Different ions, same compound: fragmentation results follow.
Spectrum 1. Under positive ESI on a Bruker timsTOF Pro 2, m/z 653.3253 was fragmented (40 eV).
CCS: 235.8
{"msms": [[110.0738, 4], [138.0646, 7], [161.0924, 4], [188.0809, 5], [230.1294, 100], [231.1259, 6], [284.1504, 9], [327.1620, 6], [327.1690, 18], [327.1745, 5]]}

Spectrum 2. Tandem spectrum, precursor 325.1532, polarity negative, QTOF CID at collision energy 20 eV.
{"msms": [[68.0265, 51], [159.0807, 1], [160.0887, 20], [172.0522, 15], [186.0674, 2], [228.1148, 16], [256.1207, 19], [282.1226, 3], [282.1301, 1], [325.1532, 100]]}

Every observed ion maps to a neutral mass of 326.1590 from 653.3253 as [2M+H]+; 326.1605 from 325.1532 as [M-H]-.
Molecular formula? C15H18N8O
Q: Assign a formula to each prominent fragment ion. from the [2M+H]+ precursor, 327.1690 C15H19N8O+, 231.1259 C12H15N4O+, 138.0646 C6H8N3O+
Which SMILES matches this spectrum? Cc1ccc(NC(=O)CCCn2cncn2)cc1-n1nnnc1C
Identity: N-[4-methyl-3-(5-methyl-1H-1,2,3,4-tetrazol-1-yl)phenyl]-4-(1H-1,2,4-triazol-1-yl)butanamide
